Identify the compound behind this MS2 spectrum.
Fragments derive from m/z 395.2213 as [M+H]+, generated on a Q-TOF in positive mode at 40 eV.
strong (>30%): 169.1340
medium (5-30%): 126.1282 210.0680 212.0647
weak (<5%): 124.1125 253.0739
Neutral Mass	394.2136
Precursor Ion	C20H32ClN4O2+
Fragments	210.0680 C11H13ClNO+, 169.1340 C9H17N2O+, 126.1282 C8H16N+
Formula	C20H31ClN4O2
Rdbe	7
Groups	tertiary amine, aniline nitrogen, urea, benzene ring, morpholine, aryl chloride
Smiles	C1C(CNC(=O)NCc2cc(Cl)ccc2N2CCOCC2)CCCCN1C
